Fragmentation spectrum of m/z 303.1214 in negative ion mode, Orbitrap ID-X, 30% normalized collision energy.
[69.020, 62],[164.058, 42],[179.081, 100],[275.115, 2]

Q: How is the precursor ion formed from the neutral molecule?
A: [M-H]-
Q: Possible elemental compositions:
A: C13H16N6O3 (+0.9 ppm), C7H22Cl2N8O (-2.3 ppm), C18H21FOS (-3.4 ppm), C8H17ClN10O (+3.8 ppm), C18H18F2O2 (+3.9 ppm); 19 CHNOPSFCl formulas within 5 ppm
Q: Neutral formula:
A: C13H16N6O3
Q: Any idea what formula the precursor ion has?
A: C13H15N6O3-
Q: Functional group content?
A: amide; methoxy; benzene ring
Q: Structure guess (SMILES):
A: COc1ccc(NC(C)=O)cc1NC(=O)CCn1cnnn1
